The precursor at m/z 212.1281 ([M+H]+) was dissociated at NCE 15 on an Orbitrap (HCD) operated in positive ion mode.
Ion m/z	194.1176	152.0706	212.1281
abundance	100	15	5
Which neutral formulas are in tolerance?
C11H17NO3 (-0.1 ppm), C9H19F2NS (+0.9 ppm), C6H18ClN5O (+4.0 ppm), C5H18N5O2P (+4.8 ppm)
Anyone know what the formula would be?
C11H17NO3
Ion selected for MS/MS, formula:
C11H18NO3+
Top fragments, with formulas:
194.1176 C11H16NO2+, 152.0706 C8H10NO2+
List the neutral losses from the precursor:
H2O (water) to 194.1176
Class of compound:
Benzenoids > Phenols > Benzenediols
Identify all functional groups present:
phenol, alcohol, secondary amine, benzene ring
SMILES:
CC(C)NCC(O)c1ccc(O)c(O)c1
What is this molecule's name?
Isoproterenol
